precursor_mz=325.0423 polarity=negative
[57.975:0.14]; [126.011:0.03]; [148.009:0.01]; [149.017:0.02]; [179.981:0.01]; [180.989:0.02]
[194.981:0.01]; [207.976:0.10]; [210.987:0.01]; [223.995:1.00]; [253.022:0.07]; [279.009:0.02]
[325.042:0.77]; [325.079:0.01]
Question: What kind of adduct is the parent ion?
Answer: [M-H]-
Question: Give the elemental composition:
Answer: C12H14N4O3S2
Question: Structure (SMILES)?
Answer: CCOC(=O)N1CCc2c(sc3[nH]c(=S)n(N)c(=O)c23)C1
Question: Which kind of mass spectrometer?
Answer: Orbitrap ID-X
Question: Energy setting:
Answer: merged NCE 20/45/60
